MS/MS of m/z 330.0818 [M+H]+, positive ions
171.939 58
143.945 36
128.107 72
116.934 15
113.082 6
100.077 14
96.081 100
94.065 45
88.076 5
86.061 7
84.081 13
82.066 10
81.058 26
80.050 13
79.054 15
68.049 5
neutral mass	329.0739
formula	C13H20BrN3O2
precursor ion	C13H21BrN3O2+
fragments	171.939 C5H3BrNO+; 143.945 C4H3BrN+; 128.107 C7H14NO+; 96.081 C6H10N+; 94.065 C6H8N+
groups	amide; methoxy; tertiary amine; pyrrolidine; aryl bromide
smiles	COC1CC(CN(C)C(=O)c2cc(Br)c[nH]2)N(C)C1
name	4-bromo-N-{[(2S,4S)-4-methoxy-1-methylpyrrolidin-2-yl]methyl}-N-methyl-1H-pyrrole-2-carboxamide
instrument	Bruker timsTOF Pro 2
collision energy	60 eV
ccs	166.1
